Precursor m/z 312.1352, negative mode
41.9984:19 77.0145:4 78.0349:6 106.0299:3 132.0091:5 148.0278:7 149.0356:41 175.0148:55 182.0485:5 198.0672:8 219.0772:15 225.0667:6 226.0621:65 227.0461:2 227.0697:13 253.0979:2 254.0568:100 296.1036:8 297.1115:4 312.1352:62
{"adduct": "[M-H]-", "candidate_formulas": "C17H19N3O3 (-0.5 ppm), C9H21ClFN7O2 (-1.4 ppm), C12H19F4N3O2 (+3.6 ppm), C14H20FN3O4 (-4.2 ppm), C10H16FN9O2 (+4.4 ppm); 17 CHNOPSFCl formulas within 5 ppm", "formula": "C17H19N3O3", "fragments": "254.0568 C13H8N3O3-, 226.0621 C12H8N3O2-, 219.0772 C11H11N2O3-, 198.0672 C11H8N3O-, 41.9984 CNO-", "smiles": "C(=O)(Nc1ccc(NC(=O)c2cccnc2)cc1OC)C(C)C", "name": "N-[4-(isobutyrylamino)-3-methoxyphenyl]nicotinamide", "instrument": "Orbitrap ID-X, MSn scans merged into one pseudo-MS2", "collision_energy": "merged NCE 20/40/45/60"}
